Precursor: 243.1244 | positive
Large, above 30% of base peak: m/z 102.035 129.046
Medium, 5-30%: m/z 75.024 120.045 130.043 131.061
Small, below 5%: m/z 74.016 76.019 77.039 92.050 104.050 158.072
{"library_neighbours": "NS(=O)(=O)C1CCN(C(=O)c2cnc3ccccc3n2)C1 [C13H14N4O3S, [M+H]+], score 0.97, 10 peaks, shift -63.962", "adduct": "[M+H]+", "neutral_mass": "242.1168", "formula": "C13H14N4O", "groups": "amide, benzene ring", "smiles": "c1cccc2nc(NCC(=O)NC3CC3)cnc12", "name": "N-cyclopropyl-2-[(quinoxalin-2-yl)amino]acetamide", "instrument": "Bruker timsTOF Pro 2", "collision_energy": "60 eV", "ccs": "155.5"}
